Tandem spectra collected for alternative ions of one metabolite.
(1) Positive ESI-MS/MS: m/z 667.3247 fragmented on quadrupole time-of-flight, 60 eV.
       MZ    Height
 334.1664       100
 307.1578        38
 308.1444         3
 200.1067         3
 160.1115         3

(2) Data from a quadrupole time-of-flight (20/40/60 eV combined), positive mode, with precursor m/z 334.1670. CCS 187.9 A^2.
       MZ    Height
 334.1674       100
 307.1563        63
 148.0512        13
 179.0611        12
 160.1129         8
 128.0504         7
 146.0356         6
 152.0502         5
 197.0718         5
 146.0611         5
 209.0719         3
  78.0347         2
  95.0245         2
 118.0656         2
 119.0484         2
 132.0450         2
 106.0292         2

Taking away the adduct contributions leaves 333.1587 from 667.3247 as [2M+H]+; 333.1597 from 334.1670 as [M+H]+.
Question: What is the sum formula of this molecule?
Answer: C19H19N5O
Question: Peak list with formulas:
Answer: from the [2M+H]+ precursor, 334.1664 C19H20N5O+
Question: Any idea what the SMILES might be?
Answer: CC1CCCN(C(=O)c2ccc(-n3cncn3)nc2)c2ccccc21
